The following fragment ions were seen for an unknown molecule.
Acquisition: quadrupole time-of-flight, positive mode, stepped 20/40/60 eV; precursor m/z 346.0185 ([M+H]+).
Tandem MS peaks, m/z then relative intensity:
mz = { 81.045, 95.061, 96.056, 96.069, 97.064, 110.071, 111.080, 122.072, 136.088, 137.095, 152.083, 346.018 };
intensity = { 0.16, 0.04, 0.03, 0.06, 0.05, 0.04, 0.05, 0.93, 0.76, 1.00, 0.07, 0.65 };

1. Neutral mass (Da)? 345.0106
2. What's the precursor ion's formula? C13H14Cl2N3O2S+
3. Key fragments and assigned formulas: 136.088 C7H10N3+, 122.072 C6H8N3+, 110.071 C5H8N3+, 96.056 C4H6N3+, 81.045 C4H5N2+
4. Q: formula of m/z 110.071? C5H8N3+
5. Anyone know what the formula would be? C13H13Cl2N3O2S
6. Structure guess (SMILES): C1(c2nnc(CS(=O)(=O)c3ccc(Cl)c(Cl)c3)n2C)CC1
